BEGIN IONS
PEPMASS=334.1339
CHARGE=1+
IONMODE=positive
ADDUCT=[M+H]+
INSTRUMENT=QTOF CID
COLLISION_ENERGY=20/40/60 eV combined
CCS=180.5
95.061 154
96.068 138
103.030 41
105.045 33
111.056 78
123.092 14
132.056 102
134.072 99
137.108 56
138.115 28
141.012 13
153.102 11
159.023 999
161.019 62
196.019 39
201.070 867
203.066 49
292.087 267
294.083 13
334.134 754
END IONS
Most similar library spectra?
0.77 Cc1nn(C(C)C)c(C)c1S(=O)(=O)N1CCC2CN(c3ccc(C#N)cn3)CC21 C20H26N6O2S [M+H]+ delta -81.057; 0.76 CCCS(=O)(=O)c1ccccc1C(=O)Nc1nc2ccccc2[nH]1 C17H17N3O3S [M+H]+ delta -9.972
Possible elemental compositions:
C12H20FN5O3S (-1.4 ppm), C15H19N5O2S (+2.0 ppm), C13H21FN3O4P (+3.8 ppm), C10H17F2N9S (-8.8 ppm); 56 CHNOPSFCl formulas within 10 ppm
Molecular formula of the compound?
C15H19N5O2S
Compound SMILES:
Cc1nn(C(C)C)c(C)c1S(=O)(=O)N(C)c1cc(C#N)ccn1
